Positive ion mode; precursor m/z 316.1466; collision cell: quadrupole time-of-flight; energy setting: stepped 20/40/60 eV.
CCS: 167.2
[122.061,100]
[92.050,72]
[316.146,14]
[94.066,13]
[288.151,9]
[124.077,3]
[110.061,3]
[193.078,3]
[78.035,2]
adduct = [M+H]+
neutral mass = 315.1383
candidate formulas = C12H21F4N3S (+0.3 ppm), C14H19F2N3O3 (-0.4 ppm), C10H18FN9S (+1.1 ppm), C17H18FN3O2 (+3.2 ppm), C12H18F5N3O (+7.4 ppm); 36 CHNOPSFCl formulas within 10 ppm
formula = C17H18FN3O2
name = 3-(2-fluorophenyl)-4-[(2-methoxypyridin-3-yl)methyl]piperazin-2-one
smiles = n1cccc(CN2CCNC(=O)C2c2ccccc2F)c1OC
